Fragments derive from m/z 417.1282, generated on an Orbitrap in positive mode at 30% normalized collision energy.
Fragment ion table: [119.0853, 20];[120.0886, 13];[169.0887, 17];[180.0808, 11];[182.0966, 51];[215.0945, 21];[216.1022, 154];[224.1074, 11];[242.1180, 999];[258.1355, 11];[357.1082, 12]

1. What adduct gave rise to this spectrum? [M+H]+
2. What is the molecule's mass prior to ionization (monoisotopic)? 416.1206
3. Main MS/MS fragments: 242.1180 C15H16NO2+; 216.1022 C13H14NO2+; 182.0966 C13H12N+
4. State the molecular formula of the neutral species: C21H21FN2O4S
5. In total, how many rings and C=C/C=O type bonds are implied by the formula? 12
6. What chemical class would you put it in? Carbazoles
7. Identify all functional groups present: carboxylic acid, sulfonamide, benzene ring, indole, aryl fluoride
8. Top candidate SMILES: O=C(O)CCn1c2c(c3ccccc31)CC(NS(=O)(=O)c1ccc(F)cc1)CC2
9. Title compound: Ramatroban
